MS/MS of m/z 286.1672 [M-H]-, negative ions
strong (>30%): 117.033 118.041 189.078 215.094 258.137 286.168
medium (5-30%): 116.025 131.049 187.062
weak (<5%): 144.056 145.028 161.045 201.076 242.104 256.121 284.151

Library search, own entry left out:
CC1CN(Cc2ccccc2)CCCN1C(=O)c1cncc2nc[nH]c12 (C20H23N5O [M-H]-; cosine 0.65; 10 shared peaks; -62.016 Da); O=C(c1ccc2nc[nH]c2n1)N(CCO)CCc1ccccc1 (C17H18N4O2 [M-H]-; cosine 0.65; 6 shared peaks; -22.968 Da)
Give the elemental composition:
C15H21N5O
Loss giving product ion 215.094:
C4H9N
Connectivity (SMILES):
CCN1CCC(N(CC)C(=O)c2cncc3nc[nH]c23)C1
Proper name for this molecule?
N-ethyl-N-(1-ethylpyrrolidin-3-yl)-1H-imidazo[4,5-c]pyridine-7-carboxamide
MS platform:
Bruker timsTOF Pro 2
Which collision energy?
40 eV
Collision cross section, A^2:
171.3
